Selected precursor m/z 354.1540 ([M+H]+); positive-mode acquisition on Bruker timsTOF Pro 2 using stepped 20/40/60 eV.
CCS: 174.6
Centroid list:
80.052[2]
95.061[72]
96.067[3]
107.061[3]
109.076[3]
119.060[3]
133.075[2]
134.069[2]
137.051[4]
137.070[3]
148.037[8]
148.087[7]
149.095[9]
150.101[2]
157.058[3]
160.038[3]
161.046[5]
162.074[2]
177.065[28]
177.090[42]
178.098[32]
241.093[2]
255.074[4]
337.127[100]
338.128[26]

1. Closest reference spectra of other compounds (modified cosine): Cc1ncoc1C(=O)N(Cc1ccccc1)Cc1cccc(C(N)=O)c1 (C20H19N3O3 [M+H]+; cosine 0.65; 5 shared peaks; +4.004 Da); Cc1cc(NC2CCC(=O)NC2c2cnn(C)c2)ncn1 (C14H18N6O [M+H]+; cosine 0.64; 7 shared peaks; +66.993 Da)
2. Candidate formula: C16H18F3N5O
3. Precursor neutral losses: H3N (ammonia) to 337.127
4. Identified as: (5R,6S)-6-(1-methyl-1H-pyrazol-4-yl)-5-({[3-(trifluoromethyl)pyridin-2-yl]methyl}amino)piperidin-2-one
5. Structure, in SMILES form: Cn1cc(C2NC(=O)CCC2NCc2ncccc2C(F)(F)F)cn1
